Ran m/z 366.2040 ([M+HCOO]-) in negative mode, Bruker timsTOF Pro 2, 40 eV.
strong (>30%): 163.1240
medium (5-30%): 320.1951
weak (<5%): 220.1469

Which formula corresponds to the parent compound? C17H27N3O3
How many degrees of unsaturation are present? 6
Functional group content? amide, alcohol, pyrazole
Best-matching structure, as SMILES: CCC(C)n1ncc(C(=O)NCC2(O)CCOCC2)c1C1CC1
Identify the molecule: 1-(butan-2-yl)-5-cyclopropyl-N-[(4-hydroxyoxan-4-yl)methyl]-1H-pyrazole-4-carboxamide
